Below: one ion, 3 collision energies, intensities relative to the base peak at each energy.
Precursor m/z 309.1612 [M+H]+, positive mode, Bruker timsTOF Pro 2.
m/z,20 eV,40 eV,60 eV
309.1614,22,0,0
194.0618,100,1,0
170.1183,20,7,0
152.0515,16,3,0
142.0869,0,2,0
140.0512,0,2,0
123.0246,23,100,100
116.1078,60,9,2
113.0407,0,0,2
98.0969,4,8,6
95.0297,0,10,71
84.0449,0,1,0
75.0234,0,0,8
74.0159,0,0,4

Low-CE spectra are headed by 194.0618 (C10H9FNO2+); high-CE spectra are headed by 123.0246 (C7H4FO+).
Question: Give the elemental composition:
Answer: C16H21FN2O3
Question: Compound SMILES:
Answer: CC1CN(C(=O)CCNC(=O)c2ccc(F)cc2)CC(C)O1
